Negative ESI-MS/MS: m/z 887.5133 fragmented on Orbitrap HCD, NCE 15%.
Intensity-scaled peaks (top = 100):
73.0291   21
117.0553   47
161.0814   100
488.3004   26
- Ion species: [M+HCOO]-
- Based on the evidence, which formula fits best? C43H74N2O14
- What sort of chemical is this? Organic oxygen compounds > Organooxygen compounds > Carbohydrates and carbohydrate conjugates
- Structure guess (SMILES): COC1C(O)CC(=O)OC(C)CC=CC=CC(OC2CCC(N(C)C)C(C)O2)C(C)CC(CC=O)C1OC1OC(C)C(OC2CC(C)(O)C(O)C(C)O2)C(N(C)C)C1O
- Molecule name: Spiramycin
- Dominant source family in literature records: Streptomycetaceae
